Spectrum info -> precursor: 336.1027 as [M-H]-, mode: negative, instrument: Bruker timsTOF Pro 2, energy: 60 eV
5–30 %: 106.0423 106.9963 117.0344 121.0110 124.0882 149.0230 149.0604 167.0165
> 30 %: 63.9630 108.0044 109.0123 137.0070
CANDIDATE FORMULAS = C15H19N3O4S (+1.0 ppm), C10H22F3N3O2S2 (-1.7 ppm), C8H22ClFN5O4P (+5.3 ppm), C12H23N3O4S2 (-9.0 ppm); 67 CHNOPSFCl formulas within 10 ppm
FORMULA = C15H19N3O4S
FRAGMENTS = 137.0070 C7H5OS-, 109.0123 C6H5S-, 63.9630 O2S-
SMILES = COC(=O)c1cccc(S(=O)(=O)Nc2c(C)c(C)nn2C)c1C
